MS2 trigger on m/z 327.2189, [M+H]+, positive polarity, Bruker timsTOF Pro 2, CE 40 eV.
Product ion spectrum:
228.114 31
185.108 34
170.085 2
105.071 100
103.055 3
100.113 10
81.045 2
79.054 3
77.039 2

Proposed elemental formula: C19H26N4O. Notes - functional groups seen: urea; benzene ring; imidazole. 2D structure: O=C(NCc1nccn1CCc1ccccc1)N1CCCCCC1.
